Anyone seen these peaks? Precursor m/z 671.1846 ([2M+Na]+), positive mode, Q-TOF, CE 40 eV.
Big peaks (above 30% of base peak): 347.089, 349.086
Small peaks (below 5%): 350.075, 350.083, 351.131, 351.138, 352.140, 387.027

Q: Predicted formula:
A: C14H17ClN4O3
Q: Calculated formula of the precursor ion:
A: C28H34Cl2N8NaO6+
